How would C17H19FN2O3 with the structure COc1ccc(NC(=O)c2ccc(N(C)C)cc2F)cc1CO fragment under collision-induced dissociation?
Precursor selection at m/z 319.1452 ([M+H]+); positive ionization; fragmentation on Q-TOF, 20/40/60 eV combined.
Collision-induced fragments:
strong (>30%): 166.067 301.135
medium (5-30%): 97.045 109.045 123.048 138.072
weak (<5%): 77.039 91.054 110.051 118.065 137.064 319.146
Collision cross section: 177.2
